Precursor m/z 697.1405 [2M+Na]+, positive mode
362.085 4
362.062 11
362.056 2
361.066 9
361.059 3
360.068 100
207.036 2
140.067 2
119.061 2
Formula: C14H15F4NO2S
Precursor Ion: C28H30F8N2NaO4S2+
Smiles: O=C(NCC1(O)CCSCC1)c1cccc(C(F)(F)F)c1F
Instrument: Bruker timsTOF Pro 2
Collision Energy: 40 eV
Ccs: 248.6
